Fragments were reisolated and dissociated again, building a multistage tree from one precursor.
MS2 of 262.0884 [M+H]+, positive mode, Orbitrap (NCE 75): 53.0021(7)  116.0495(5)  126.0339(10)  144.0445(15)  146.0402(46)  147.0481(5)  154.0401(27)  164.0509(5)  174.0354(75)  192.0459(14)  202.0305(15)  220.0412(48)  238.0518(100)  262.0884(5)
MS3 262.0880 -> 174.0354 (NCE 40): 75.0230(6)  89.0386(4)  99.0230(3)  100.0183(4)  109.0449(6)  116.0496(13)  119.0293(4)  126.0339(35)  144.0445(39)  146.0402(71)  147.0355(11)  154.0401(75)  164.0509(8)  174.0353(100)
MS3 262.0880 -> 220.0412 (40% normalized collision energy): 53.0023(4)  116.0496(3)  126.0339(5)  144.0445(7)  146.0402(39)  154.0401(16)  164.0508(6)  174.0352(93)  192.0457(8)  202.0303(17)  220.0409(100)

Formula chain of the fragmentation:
C14H13FNO3+ -(C4H8O2)-> C10H5FNO+
C14H13FNO3+ -(C3H6)-> C11H7FNO3+
Formula: C14H12FNO3
Name: flumequine
Smiles: CC1CCc2cc(F)cc3c(=O)c(C(=O)O)cn1c23
